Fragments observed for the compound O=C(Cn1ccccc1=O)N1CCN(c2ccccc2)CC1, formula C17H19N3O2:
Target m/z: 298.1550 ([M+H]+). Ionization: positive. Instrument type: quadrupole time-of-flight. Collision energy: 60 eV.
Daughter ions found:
Big peaks (>30%) at m/z 80.050; 108.045.
Mid-size peaks (5-30%) at m/z 78.034; 136.040; 120.081.
